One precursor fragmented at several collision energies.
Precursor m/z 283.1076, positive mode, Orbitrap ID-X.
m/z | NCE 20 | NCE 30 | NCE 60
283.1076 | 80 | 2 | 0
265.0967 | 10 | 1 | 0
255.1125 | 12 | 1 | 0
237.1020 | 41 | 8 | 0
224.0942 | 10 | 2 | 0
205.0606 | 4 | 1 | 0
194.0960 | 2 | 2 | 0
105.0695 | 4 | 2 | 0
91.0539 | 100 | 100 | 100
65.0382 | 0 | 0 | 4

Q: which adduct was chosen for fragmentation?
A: [M+H]+
Q: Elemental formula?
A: C16H14N2O3
Q: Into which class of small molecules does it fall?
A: Organoheterocyclic compounds > Benzopyrazoles > Indazoles
Q: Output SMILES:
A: c1(OCC(=O)O)nn(Cc2ccccc2)c2ccccc12
Q: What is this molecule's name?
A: bendazac
